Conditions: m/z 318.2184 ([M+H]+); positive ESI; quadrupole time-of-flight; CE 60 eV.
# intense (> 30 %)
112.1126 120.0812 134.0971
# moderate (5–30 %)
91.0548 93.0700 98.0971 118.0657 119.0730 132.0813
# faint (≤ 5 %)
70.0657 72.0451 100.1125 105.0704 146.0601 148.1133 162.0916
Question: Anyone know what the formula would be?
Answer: C18H27N3O2
Question: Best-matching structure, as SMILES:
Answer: Cc1cccc(N(CCC(N)=O)CC(=O)N2CCC(C)CC2)c1
